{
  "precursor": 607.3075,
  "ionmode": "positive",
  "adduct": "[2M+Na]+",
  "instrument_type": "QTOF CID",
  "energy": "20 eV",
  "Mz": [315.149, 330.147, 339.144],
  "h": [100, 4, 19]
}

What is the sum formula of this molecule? C16H21FN2O2
Looking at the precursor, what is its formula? C32H42F2N4NaO4+
